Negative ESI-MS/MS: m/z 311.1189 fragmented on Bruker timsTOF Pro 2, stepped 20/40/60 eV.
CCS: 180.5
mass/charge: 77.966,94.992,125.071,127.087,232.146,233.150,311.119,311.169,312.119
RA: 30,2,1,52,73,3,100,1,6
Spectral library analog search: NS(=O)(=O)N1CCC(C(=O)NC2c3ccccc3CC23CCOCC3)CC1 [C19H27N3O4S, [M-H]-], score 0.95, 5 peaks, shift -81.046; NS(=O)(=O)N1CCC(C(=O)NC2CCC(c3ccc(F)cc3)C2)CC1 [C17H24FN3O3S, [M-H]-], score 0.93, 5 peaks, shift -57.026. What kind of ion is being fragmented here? [M-H]-. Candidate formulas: C13H20N4O3S (+1.8 ppm), C11H22F2N4S2 (+2.5 ppm), C13H20F4N2S (-6.9 ppm), C15H18F2N2O3 (-7.6 ppm); 41 CHNOPSFCl formulas within 10 ppm. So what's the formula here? C13H20N4O3S. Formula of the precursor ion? C13H19N4O3S-. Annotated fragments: 232.146 C13H18N3O-; 127.087 C6H11N2O-; 77.966 NO2S-. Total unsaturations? 6. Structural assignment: Cc1cccnc1CNC(=O)C1CCN(S(N)(=O)=O)CC1.
